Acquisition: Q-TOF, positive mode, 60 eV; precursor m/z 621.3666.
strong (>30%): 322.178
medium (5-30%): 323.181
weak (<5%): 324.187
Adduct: [2M+Na]+
Formula: C19H25NO2
Fragments: 322.178 C19H25NNaO2+
